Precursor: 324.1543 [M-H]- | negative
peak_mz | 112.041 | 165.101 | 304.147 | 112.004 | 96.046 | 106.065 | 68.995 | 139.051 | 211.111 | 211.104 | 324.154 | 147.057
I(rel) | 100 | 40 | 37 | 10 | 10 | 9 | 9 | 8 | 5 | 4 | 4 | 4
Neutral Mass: 325.1613
Formula: C13H22F3N3O3
Smiles: CCN(CCN(C)CC(F)(F)F)C(=O)C1CCC(C(=O)O)N1
Name: (2S,5R)-5-[ethyl({2-[methyl(2,2,2-trifluoroethyl)amino]ethyl})carbamoyl]pyrrolidine-2-carboxylic acid
Instrument: Bruker timsTOF Pro 2
Collision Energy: 40 eV
Ccs: 173.2
